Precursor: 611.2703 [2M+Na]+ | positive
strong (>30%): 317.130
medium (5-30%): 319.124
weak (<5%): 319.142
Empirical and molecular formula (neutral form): C15H22N2O2S. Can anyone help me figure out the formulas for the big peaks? 317.130 C15H22N2NaO2S+. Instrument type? Bruker timsTOF Pro 2. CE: 60 eV. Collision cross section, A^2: 239.8.
